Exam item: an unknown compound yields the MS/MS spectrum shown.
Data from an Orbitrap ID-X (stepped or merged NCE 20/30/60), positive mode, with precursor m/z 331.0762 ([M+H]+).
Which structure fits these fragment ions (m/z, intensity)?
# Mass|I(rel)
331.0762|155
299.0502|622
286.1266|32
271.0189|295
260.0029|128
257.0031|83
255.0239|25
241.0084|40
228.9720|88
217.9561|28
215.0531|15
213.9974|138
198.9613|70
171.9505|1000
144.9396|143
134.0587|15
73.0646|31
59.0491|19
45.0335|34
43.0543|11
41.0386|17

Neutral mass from [M+H]+: 331.0762 - 1.0073 = 330.0689 Da.
Elemental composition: C12H19BrN4O2, -0.6 ppm, RDBE 5.
Going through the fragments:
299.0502 C11H16BrN4O+, loss of methanol (CH4O)
271.0189 C9H12BrN4O+, loss of C3H8O
260.0029 C8H11BrN3O2+, loss of C4H9N
257.0031 C8H10BrN4O+, loss of C4H10O
241.0084 C8H10BrN4+, loss of C4H10O2
228.9720 C6H6BrN4O+, loss of C6H14O
213.9974 C7H9BrN3+, loss of C5H11NO2
198.9613 C5H4BrN4+, loss of C7H16O2
171.9505 C4H3BrN3+, loss of C8H17NO2
Fragment-to-structure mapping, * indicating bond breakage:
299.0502 *CCCNC(=O)c1nc(NC(C)C)ncc1Br
271.0189 *CNC(=O)c1nc(NC(C)C)ncc1Br
260.0029 *OCCCNC(=O)c1nc(*)ncc1Br
257.0031 *NC(=O)c1nc(NC(C)C)ncc1Br
The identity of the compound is COCCCNC(=O)c1nc(NC(C)C)ncc1Br, formula C12H19BrN4O2.
